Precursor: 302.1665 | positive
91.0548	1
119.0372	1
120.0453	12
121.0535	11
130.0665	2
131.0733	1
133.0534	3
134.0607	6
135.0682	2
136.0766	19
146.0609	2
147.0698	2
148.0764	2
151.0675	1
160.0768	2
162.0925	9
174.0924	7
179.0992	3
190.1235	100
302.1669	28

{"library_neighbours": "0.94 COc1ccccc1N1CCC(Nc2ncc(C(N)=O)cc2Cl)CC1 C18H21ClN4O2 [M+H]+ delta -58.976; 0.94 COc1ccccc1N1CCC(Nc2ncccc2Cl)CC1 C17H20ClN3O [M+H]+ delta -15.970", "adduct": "[M+H]+", "formula": "C17H20FN3O", "groups": "methoxy; aniline nitrogen; benzene ring; pyridine; piperidine; aryl fluoride", "smiles": "COc1ccccc1N1CCC(Nc2ncccc2F)CC1", "instrument": "Bruker timsTOF Pro 2", "collision_energy": "20/40/60 eV combined", "ccs": "166.5"}
